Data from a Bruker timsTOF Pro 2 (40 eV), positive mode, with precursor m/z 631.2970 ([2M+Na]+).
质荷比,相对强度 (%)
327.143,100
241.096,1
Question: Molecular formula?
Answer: C15H20N4O3
Question: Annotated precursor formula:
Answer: C30H40N8NaO6+
Question: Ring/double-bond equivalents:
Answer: 8
Question: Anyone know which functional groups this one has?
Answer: amide, methoxy, piperidine, furan
Question: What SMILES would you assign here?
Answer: COCc1n[nH]c(C2CCCCN2C(=O)c2ccoc2C)n1
